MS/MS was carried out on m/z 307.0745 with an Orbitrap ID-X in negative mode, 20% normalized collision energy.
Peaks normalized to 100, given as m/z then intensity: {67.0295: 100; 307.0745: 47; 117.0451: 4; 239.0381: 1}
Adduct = [M-H]-
Formula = C17H13ClN4
Fragments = 117.0451 C7H5N2-; 67.0295 C3H3N2-
Class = Benzimidazoles
Smiles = Clc1cccc(C(c2ccc3nc[nH]c3c2)n2ccnc2)c1
Name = Liarozole
